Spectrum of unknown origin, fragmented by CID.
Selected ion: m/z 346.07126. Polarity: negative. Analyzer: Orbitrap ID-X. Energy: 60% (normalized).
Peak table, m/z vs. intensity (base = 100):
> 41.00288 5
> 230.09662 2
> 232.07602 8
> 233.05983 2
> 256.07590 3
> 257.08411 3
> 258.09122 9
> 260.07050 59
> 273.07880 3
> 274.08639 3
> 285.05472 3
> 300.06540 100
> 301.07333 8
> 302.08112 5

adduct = [M-H]-
neutral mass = 347.0794
precursor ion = C20H12NO5-
fragments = 301.07333 C19H11NO3-, 300.06540 C19H10NO3-, 258.09122 C18H12NO-
neutral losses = CH2O2 (formic acid (or H2O + CO)) to 300.06540
formula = C20H13NO5
rdbe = 15
class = Benzopyrans / 1-benzopyrans
groups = lactone, phenol, aniline nitrogen, benzene ring
smiles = Nc1ccc2c(c1)C1(OC2=O)c2ccc(O)cc2Oc2cc(O)ccc21
name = 6-Aminofluorescein
